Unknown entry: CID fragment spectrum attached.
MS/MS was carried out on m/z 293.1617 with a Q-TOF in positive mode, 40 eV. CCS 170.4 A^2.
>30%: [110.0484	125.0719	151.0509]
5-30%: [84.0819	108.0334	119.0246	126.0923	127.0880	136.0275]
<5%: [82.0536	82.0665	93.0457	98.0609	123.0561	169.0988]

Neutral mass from [M+H]+: 293.1617 - 1.0073 = 292.1544 Da.
Mass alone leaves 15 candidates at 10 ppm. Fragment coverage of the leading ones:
C14H20N4O3 +3.0 ppm, 100%
C9H21ClN8O +6.0 ppm, 94%
C8H21N8O2P +6.6 ppm, 62%
C9H18F2N8O -9.4 ppm, 86%
Most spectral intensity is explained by C14H20N4O3; it sits at +3.0 ppm with RDBE 7.
Product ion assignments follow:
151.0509 C7H7N2O2+, loss of C7H14N2O
136.0275 C6H4N2O2+, loss of C8H17N2O
127.0880 C6H11N2O+, loss of C8H10N2O2
126.0923 C7H12NO+, loss of C7H9N3O2
125.0719 C6H9N2O+, loss of C8H12N2O2
119.0246 C6H3N2O+, loss of C8H18N2O2
110.0484 C5H6N2O+, loss of C9H15N2O2
108.0334 C5H4N2O+, loss of C9H17N2O2
84.0819 C5H10N+, loss of C9H11N3O3; tetrahydropyridinium (piperidine type)
Match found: C14H20N4O3 / COc1ccc(NC(=O)NC2CCN(C(C)=O)CC2)cn1
